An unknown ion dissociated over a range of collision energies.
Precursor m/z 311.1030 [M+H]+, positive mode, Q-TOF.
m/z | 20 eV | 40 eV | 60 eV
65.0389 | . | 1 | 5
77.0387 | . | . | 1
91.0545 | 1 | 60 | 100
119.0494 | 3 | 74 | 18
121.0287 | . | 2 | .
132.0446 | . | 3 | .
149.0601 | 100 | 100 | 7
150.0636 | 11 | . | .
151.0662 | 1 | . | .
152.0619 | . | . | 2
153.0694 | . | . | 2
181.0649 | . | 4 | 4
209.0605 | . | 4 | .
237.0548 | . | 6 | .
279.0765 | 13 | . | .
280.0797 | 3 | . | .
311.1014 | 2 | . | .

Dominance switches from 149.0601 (C9H9O2+) to 91.0545 (C7H7+) across the collision energy range.
1. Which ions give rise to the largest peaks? 279.0765 C16H11N2O3+; 149.0601 C9H9O2+; 119.0494 C8H7O+; 91.0545 C7H7+
2. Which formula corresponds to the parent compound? C17H14N2O4
3. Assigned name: methyl 2-{[2-(1,3,4-oxadiazol-2-yl)phenoxy]methyl}benzoate
4. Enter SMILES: COC(=O)c1ccccc1COc1ccccc1-c1nnco1
